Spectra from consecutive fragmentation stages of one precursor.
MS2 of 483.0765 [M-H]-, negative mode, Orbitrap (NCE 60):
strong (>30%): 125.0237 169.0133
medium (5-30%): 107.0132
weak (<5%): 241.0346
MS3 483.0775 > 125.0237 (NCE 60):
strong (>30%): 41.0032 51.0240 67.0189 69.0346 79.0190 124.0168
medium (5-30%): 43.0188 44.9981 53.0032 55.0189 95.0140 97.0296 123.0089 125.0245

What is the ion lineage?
C20H19O14- -(C14H14O11)-> C6H5O3-
formula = C20H20O14
smiles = O=C(OCC1OC(O)C(O)(COC(=O)c2cc(O)c(O)c(O)c2)C1O)c1cc(O)c(O)c(O)c1
name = Hamamelitannin
main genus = Hamamelis
